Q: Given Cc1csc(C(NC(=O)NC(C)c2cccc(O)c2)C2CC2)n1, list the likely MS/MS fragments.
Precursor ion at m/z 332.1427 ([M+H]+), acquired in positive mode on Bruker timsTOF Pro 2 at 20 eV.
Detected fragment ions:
>30%: [152.054 [C8H10NS+]]
5-30%: [195.060 [C9H11N2OS+] 169.080 [C8H13N2S+]]
<5%: [150.038 [C8H8NS+] 121.066 [C8H9O+]]
CCS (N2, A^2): 176.0
